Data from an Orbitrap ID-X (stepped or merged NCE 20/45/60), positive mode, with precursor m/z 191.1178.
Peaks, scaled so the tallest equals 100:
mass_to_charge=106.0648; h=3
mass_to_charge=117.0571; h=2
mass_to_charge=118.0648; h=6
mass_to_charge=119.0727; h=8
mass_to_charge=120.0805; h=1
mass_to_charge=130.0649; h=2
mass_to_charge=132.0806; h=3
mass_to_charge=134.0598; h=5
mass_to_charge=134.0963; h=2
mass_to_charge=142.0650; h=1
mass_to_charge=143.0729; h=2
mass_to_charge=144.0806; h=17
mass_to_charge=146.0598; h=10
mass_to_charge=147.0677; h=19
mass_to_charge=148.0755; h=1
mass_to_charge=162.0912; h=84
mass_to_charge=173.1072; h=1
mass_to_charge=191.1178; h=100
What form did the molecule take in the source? [M+H]+
Computed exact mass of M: 190.1106
Determine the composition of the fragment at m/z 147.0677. C9H9NO+
MolecularFormula: C11H14N2O
Compute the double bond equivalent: 6
Functional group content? secondary amine; pyridine; piperidine
Inferred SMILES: c1cnc2c(c1)COC21CCNCC1
